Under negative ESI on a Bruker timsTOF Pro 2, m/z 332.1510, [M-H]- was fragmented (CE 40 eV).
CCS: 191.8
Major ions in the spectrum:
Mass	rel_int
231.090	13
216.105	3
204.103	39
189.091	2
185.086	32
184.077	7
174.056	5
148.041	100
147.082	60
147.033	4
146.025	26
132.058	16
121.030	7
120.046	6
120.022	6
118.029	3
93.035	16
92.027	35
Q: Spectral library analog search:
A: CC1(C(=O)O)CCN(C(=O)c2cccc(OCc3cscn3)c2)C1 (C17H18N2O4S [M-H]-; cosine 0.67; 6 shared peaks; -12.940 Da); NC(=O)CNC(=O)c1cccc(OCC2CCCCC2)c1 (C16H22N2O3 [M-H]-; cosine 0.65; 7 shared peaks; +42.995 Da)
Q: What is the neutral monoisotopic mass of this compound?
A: 333.1576
Q: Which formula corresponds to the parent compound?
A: C18H23NO5
Q: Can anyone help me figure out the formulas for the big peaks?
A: 204.103 C12H14NO2-; 185.086 C12H11NO-; 148.041 C8H6NO2-; 147.082 C10H11O-; 146.025 C8H4NO2-; 132.058 C9H8O-; 93.035 C6H5O-; 92.027 C6H4O-
Q: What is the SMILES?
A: C(=O)(c1ccc(OCC2CC2)cc1)N(CC(=O)O)C1CCOCC1
Q: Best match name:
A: 2-{1-[4-(cyclopropylmethoxy)phenyl]-N-(oxan-4-yl)formamido}acetic acid
